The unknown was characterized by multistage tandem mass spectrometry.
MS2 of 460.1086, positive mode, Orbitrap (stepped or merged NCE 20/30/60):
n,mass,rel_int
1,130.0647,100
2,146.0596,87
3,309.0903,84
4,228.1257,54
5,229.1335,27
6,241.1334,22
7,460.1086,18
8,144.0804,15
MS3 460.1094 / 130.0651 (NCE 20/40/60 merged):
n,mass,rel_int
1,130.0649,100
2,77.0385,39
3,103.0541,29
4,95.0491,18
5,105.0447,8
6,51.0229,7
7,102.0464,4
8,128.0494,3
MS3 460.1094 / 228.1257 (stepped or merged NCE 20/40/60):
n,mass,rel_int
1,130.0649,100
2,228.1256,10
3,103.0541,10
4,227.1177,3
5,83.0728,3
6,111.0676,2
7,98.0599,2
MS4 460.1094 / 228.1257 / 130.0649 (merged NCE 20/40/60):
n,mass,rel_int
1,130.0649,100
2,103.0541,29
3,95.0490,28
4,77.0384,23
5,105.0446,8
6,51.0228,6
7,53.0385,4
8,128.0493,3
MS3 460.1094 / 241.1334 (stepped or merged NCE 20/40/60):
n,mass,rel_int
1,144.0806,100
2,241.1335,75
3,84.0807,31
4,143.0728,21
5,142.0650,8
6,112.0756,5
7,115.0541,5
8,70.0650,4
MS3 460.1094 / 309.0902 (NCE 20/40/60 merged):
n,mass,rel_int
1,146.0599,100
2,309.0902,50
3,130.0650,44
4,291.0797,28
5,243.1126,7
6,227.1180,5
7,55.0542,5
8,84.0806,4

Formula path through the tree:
C22H23ClN3O4S+, minus C13H15ClN2O4S gives C9H8N+
What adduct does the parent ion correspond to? [M+H]+. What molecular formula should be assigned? C22H22ClN3O4S. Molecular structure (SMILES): O=C(CS(=O)(=O)c1cn(CC(=O)N2CCCC2)c2ccccc12)Nc1cccc(Cl)c1.
